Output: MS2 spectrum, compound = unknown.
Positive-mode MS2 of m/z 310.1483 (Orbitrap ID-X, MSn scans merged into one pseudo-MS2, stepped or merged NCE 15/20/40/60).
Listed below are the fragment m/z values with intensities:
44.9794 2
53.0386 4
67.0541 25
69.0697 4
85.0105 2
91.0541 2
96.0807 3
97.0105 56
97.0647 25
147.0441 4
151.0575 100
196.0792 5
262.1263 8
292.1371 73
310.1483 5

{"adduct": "[M+H]+", "neutral_mass": "309.1399", "precursor_ion": "C16H24NO3S+", "neutral_losses": "H2O (water) to 292.1371", "formula": "C16H23NO3S", "rdbe": "6", "smiles": "O=C(NCC1(O)CCOCC1)C1(c2cccs2)CCCC1"}
